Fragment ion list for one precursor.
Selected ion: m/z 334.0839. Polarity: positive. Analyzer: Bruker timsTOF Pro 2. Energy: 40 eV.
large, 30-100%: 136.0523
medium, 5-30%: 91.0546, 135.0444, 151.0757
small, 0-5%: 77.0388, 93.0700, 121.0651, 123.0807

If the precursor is [M+H]+, then M = 334.0839 - 1.0073 = 333.0766 Da.
Accurate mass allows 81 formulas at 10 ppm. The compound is C13H14F3N3O2S (+2.2 ppm, 7 rings plus double bonds).
Going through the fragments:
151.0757 C9H11O2+, loss of C4H4F3N3S
135.0444 C8H7O2+, loss of C5H8F3N3S
91.0546 C7H7+, loss of C6H8F3N3O2S; benzyl/tropylium
Parts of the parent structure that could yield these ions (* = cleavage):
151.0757 *Cc1cccc(OC)c1OC
135.0444 *c1cccc(OC)c1OC
Candidate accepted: COc1cccc(CNc2nnc(CC(F)(F)F)s2)c1OC, C13H14F3N3O2S.
